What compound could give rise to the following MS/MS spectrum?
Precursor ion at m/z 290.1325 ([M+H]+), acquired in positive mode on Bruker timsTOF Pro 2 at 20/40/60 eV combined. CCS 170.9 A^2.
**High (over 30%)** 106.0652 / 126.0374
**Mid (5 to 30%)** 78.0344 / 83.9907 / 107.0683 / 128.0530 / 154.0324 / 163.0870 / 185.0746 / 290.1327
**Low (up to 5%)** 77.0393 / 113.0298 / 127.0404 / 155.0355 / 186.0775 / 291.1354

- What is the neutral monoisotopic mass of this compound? 289.1249
- Parent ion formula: C15H20N3OS+
- Note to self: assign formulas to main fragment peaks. 185.0746 C8H13N2OS+, 154.0324 C7H8NOS+, 126.0374 C6H8NS+, 106.0652 C7H8N+, 83.9907 C3H2NS+
- m/z 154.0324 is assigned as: C7H8NOS+
- Which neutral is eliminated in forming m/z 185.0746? C7H7N
- Formula: C15H19N3OS
- Note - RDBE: 8
- What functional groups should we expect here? amide, pyridine, thiazole
- Structure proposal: CC(C)c1ncc(C(=O)N(C)C(C)c2ccccn2)s1
- Identify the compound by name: N-methyl-2-(propan-2-yl)-N-[1-(pyridin-2-yl)ethyl]-1,3-thiazole-5-carboxamide
